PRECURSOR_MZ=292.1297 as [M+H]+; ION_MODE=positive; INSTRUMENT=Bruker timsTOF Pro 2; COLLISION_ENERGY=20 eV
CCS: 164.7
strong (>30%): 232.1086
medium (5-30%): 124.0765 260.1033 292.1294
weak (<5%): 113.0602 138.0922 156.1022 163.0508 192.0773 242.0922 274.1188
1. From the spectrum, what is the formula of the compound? C14H17N3O4
2. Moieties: ester; methoxy; secondary amine; pyridine
3. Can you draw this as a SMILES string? COC(=O)C1(NCCn2c(=O)oc3cccnc32)CCC1
